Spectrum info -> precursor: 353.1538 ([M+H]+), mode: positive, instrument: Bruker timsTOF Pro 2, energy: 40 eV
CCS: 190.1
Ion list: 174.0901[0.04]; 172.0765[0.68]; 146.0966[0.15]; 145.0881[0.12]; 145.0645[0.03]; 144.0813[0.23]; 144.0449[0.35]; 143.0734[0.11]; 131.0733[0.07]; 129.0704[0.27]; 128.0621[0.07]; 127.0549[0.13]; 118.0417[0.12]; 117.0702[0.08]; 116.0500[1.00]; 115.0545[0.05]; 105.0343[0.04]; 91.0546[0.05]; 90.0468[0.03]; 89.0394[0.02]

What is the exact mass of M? 352.1457
Formula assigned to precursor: C17H25N2O4S+
List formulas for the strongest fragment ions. 172.0765 C11H10NO+, 146.0966 C10H12N+, 144.0813 C10H10N+, 144.0449 C9H6NO+, 129.0704 C10H9+, 127.0549 C10H7+, 118.0417 C8H6O+, 116.0500 C8H6N+
Formula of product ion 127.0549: C10H7+
Interpret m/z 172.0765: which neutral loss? C6H15NO3S
Are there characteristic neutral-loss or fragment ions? 91.0546 = benzyl/tropylium
Composition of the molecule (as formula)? C17H24N2O4S
Q: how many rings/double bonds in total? 7
Does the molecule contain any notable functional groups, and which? amide; methoxy; sulfonamide; benzene ring
Elucidated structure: COCCS(=O)(=O)N(Cc1ccc(C(=O)NC2CC2)cc1)C1CC1
Which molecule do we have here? N-cyclopropyl-4-[(N-cyclopropyl-2-methoxyethanesulfonamido)methyl]benzamide
